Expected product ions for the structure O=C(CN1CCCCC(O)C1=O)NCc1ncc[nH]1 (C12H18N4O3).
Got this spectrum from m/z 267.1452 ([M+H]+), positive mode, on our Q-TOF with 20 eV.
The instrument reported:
1) 98.0720=13% <C4H8N3+>
2) 114.0923=17% <C6H12NO+>
3) 142.0869=54% <C7H12NO2+>
4) 169.0979=21% <C8H13N2O2+>
5) 170.0817=100% <C8H12NO3+>
6) 249.1353=11% <C12H17N4O2+>
7) 267.1461=57% <C12H19N4O3+>
